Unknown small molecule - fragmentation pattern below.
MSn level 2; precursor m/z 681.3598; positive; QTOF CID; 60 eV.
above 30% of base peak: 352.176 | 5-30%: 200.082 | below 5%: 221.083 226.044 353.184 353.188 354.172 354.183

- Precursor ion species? [2M+Na]+
- Exact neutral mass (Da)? 329.1852
- Fragmentation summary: 200.082 C11H10N3O+
- Top-ranked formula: C17H23N5O2
- List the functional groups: amide; aniline nitrogen; benzene ring; pyrazole
- What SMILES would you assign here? CCN(C)C(=O)C(C)NC(=O)c1cccc(Nc2cnn(C)c2)c1
- Substance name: N-ethyl-N-methyl-2-({3-[(1-methyl-1H-pyrazol-4-yl)amino]phenyl}formamido)propanamide
